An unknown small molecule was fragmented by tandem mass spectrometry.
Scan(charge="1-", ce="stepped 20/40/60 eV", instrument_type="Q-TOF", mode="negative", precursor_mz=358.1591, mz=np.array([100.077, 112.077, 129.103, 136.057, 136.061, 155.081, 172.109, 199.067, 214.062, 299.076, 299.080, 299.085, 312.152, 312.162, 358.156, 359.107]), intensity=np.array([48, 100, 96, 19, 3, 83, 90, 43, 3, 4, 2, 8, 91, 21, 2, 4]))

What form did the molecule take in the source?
[M+HCOO]-
Formula:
C15H21F2N3O2
Which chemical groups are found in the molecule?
amide, urea, benzene ring, aryl fluoride
Any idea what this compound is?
3-({[2-(2,4-difluorophenyl)ethyl]carbamoyl}amino)-N-(propan-2-yl)propanamide
Translate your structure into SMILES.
CC(C)NC(=O)CCNC(=O)NCCc1ccc(F)cc1F
